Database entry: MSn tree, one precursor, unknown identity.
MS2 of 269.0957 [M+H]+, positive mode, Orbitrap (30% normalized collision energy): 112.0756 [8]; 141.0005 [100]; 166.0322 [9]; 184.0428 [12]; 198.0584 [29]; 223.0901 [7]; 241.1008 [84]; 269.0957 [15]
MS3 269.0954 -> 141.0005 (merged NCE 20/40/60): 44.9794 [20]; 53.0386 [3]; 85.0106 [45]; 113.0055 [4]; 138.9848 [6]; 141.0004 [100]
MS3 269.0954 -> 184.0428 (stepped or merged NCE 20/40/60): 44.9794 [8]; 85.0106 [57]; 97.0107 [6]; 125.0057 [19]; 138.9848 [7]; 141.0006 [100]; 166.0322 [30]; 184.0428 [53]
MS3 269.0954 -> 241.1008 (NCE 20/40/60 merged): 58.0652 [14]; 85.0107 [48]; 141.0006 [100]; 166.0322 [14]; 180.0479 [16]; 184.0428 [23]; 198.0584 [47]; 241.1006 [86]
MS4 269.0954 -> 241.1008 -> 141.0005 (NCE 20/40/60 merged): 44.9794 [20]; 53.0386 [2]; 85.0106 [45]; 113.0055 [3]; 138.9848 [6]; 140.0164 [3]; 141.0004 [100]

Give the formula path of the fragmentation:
C12H17N2O3S+ -(C6H12N2O)-> C6H5O2S+
C12H17N2O3S+ -(C4H7NO)-> C8H10NO2S+
C12H17N2O3S+ -(CO)-> C11H17N2O2S+ -(C5H12N2)-> C6H5O2S+
Formula	C12H16N2O3S
Smiles	CC1(C)C(=O)NCCN1Cc1ccsc1C(=O)O
